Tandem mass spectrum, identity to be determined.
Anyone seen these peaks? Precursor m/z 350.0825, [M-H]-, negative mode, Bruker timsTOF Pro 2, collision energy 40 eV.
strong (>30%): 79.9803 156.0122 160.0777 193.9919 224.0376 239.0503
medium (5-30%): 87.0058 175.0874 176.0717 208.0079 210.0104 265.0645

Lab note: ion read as [M-H]-, so M = 350.0825 + 1.0073 = 351.0898 Da.
Mass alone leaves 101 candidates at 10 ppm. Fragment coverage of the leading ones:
C14H15FN5O3P +0.3 ppm, 100%
C12H18FN3O6S -0.7 ppm, 100%
C15H17N3O5S +2.5 ppm, 100%
C17H14N5O2P +3.6 ppm, 100%
NOTE: C15H17N3O5S and C17H14N5O2P tie on coverage -> reporting C15H17N3O5S (+2.5 ppm, RDBE 9)
Fragments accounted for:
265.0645 C12H13N2O3S-, loss of C3H3NO2
239.0503 C10H11N2O3S-, loss of C5H5NO2
224.0376 C10H10NO3S-, loss of C5H6N2O2
210.0104 C8H6N2O3S-, loss of C7H10NO2
208.0079 C9H6NO3S-, loss of C6H10N2O2
193.9919 C8H4NO3S-, loss of C7H12N2O2
160.0777 C10H10NO-, loss of C5H6N2O4S
156.0122 C6H6NO2S-, loss of C9H10N2O3
79.9803 H2NO2S-, loss of C15H14N2O3
Proposed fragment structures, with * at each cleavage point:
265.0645 *CC(*)NS(=O)(=O)c1cccc(C(=O)NC2CC2)c1
239.0503 *NS(=O)(=O)c1cccc(C(=O)NC2CC2)c1
224.0376 *S(=O)(=O)c1cccc(C(=O)NC2CC2)c1
160.0777 *c1cccc(C(=O)NC2CC2)c1
Answer: N-cyclopropyl-3-[(1-methyl-2,5-dioxopyrrolidin-3-yl)sulfamoyl]benzamide; C15H17N3O5S; CN1C(=O)CC(NS(=O)(=O)c2cccc(C(=O)NC3CC3)c2)C1=O
